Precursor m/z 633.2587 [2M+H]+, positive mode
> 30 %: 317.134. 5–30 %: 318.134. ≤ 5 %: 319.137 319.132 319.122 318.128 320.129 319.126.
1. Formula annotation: C17H20N2O2S
2. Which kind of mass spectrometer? Bruker timsTOF Pro 2
3. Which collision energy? 20 eV
